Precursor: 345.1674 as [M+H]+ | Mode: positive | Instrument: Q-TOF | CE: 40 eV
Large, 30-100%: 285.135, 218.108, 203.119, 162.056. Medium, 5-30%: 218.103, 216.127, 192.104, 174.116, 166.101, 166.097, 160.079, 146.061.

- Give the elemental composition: C16H20N6O3
- Interpreted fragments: 218.108 C12H14N2O2+, 203.119 C12H15N2O+, 174.116 C11H14N2+, 162.056 C9H8NO2+, 160.079 C10H10NO+
- rdbe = 10
- Structure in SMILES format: COC(=O)c1ccc(N2CCN(C(=O)Cn3cnnn3)C(C)C2)cc1
